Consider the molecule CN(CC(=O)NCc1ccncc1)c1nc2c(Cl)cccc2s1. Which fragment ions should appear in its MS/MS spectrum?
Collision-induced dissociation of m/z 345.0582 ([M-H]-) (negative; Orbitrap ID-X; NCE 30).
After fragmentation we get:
strong (>30%): 167.9672 196.9937
medium (5-30%): 133.0401 345.0574
weak (<5%): 41.9980 103.0295 105.0459 211.0094
